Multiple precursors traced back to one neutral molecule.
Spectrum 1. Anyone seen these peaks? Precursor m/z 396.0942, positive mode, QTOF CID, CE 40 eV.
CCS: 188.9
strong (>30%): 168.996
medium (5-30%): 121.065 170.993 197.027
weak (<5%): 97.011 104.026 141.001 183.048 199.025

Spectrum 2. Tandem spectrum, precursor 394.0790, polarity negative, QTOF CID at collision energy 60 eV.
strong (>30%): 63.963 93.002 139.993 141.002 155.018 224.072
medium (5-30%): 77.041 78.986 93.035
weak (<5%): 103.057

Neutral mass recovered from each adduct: 395.0869 from 396.0942 as [M+H]+; 395.0863 from 394.0790 as [M-H]-.
Provide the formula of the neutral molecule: C18H21NO5S2
Determine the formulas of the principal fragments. from the [M-H]- precursor, 155.018 C7H7O2S-; 141.002 C6H5O2S-; 139.993 C6H4O2S-; 93.002 C2H5O2S-; 63.963 O2S-
Putative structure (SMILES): CCS(=O)(=O)c1ccccc1C(=O)NC(C)c1ccc(S(C)(=O)=O)cc1
